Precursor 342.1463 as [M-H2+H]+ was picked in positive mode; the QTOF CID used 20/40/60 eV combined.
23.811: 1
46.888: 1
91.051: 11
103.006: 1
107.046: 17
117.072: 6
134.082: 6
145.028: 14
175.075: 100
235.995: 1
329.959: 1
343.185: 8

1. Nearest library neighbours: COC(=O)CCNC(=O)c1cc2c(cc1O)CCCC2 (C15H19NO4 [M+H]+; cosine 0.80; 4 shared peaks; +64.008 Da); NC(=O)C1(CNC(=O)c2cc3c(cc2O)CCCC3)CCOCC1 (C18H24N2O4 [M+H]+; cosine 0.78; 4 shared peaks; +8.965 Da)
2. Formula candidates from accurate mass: C11H18F5N7 (+0.8 ppm), C16H18FN7O (-3.0 ppm), C18H21N3O4 (+4.3 ppm), C15H22F5NO2 (-7.0 ppm); 50 CHNOPSFCl formulas within 10 ppm
3. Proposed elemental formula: C18H21N3O4
4. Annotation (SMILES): COc1ccc(C(=O)NC2COCC2Oc2cn[nH]c2)cc1C1CC1
